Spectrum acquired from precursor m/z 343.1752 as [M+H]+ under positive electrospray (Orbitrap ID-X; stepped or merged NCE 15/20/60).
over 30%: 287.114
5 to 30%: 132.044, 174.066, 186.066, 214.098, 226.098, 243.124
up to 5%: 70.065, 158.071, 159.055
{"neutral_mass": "342.1692", "candidate_formulas": "C15H28F2O4S (+0.8 ppm), C15H26ClF3N2O (-1.9 ppm), C11H27FN6OS2 (+2.2 ppm), C18H22N4O3 (-3.7 ppm), C9H24FN8O3P (-4.0 ppm); 27 CHNOPSFCl formulas within 5 ppm", "formula": "C18H22N4O3", "rdbe": "10", "smiles": "CC(C)(C)OC(=O)N1CC(Cn2nc(-c3cccnc3)ccc2=O)C1"}
